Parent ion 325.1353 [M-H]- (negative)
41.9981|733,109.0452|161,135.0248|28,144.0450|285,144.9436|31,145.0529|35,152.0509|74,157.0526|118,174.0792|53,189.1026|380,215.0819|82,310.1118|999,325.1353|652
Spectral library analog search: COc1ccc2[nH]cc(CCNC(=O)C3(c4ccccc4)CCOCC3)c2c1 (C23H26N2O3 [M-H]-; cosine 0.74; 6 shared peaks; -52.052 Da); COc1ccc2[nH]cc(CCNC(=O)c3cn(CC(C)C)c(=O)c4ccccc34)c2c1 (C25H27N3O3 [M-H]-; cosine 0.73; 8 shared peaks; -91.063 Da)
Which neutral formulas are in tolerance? C9H17F3N8O2 (-0.2 ppm), C19H19FN2O2 (-1.5 ppm), C14H19F5N2O (+2.5 ppm), C13H25Cl2FN4 (-4.5 ppm); 24 CHNOPSFCl formulas within 5 ppm
What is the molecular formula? C19H19FN2O2
Losses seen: CH3 (a methyl radical) to 310.1118
Output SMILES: COc1ccc2[nH]cc(CCNC(=O)Cc3ccc(F)cc3)c2c1
Which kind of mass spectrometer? Orbitrap ID-X
Collision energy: NCE 30
